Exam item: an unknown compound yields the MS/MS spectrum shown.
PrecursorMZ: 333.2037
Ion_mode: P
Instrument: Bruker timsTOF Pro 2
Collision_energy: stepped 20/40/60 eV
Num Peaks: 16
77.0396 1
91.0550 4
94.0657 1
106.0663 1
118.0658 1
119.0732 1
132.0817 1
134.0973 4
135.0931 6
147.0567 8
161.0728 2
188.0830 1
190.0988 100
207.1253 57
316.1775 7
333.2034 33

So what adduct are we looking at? [M+H]+. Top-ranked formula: C16H24N6O2. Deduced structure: CC(C)(C)c1nc(CN2CCCC(c3cc(C(N)=O)[nH]n3)C2)no1.
